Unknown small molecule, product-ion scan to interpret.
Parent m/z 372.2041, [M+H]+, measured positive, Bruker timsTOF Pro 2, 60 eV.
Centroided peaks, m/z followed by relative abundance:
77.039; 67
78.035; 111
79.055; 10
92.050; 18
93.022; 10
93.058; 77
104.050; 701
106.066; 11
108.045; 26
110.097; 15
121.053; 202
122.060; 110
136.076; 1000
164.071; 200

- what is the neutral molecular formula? C19H25N5O3
- What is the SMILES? C1CC1C1CCN(C(=O)CCc2cccc(OC)n2)C1c1n[nH]c(=O)n1C
